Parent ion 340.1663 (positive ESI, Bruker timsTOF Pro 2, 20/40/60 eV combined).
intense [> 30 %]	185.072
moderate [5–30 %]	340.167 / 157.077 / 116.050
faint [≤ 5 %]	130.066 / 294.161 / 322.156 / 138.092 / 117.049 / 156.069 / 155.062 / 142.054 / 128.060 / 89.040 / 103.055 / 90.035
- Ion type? [M+H]+
- Neutral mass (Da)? 339.1583
- Deduce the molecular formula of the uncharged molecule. C19H21N3O3
- Annotated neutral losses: H2O (water) to 322.156, CH2O2 (formic acid (or H2O + CO)) to 294.161
- Predicted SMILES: Cc1ccn(-c2ccc(C(=O)N3CC4CCC3C(C(=O)O)C4)cc2)n1
- Which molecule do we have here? 2-[4-(3-methyl-1H-pyrazol-1-yl)benzoyl]-2-azabicyclo[2.2.2]octane-6-carboxylic acid
